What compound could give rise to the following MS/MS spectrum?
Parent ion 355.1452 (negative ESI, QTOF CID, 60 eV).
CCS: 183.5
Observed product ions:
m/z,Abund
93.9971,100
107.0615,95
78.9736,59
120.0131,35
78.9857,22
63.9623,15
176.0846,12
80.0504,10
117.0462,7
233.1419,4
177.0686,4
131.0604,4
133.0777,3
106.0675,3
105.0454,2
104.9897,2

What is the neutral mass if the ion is [M-H]-? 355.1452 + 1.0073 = 356.1525 Da.
10 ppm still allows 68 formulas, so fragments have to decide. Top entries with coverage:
C14H22FN6O2P -0.3 ppm, 96%
C12H25FN4O5S -1.4 ppm, 96%
C15H24N4O4S +1.8 ppm, 100%
Assigning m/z 63.9623 as O2S- works for C15H24N4O4S; the same peak has no subformula in C14H22FN6O2P.
Formula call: C15H24N4O4S | +1.8 ppm | RDBE 6
Product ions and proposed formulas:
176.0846 C9H10N3O-, loss of C6H13NO3S
120.0131 C3H6NO2S-, loss of C12H17N3O2
117.0462 C7H5N2-, loss of C8H18N2O4S
107.0615 C6H7N2-, loss of C9H16N2O4S
93.9971 CH4NO2S-, loss of C14H19N3O2
80.0504 C5H6N-, loss of C10H17N3O4S
78.9857 CH3O2S-, loss of C14H20N4O2
78.9736 HNO2S-, loss of C15H22N3O2
63.9623 O2S-, loss of C15H23N4O2
Substructures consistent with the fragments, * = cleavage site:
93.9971 *N(*)S(C)(=O)=O
78.9857 *S(C)(=O)=O
Result: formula C15H24N4O4S, SMILES CC1Cc2c(C(=O)N3CCCN(S(C)(=O)=O)CC3)n[nH]c2C(C)O1
